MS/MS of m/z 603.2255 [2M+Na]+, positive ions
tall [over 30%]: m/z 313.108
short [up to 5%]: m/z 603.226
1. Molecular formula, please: C14H15FN4O2
2. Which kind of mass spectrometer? Bruker timsTOF Pro 2
3. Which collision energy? stepped 20/40/60 eV
4. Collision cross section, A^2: 248.0
